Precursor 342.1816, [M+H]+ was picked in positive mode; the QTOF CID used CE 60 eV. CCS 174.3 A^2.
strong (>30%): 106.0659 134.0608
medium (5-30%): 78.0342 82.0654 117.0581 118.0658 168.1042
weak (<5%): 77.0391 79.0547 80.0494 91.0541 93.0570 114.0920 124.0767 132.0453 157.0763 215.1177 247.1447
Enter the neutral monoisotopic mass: 341.1739. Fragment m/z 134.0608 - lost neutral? C11H16N2O2. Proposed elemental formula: C19H23N3O3. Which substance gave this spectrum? 1-[(2S,4R)-4-methoxy-2-[(pyridin-3-yloxy)methyl]pyrrolidin-1-yl]-3-(pyridin-2-yl)propan-1-one. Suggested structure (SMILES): COC1CC(COc2cccnc2)N(C(=O)CCc2ccccn2)C1.
